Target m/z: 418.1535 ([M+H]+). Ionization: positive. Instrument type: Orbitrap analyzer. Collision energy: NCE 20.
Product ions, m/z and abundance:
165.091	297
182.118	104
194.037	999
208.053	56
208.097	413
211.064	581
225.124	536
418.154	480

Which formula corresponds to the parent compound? C21H24ClN3O4
SMILES: COc1ccc(CCNC(=O)NC2CC(=O)N(c3ccc(Cl)cc3)C2)cc1OC
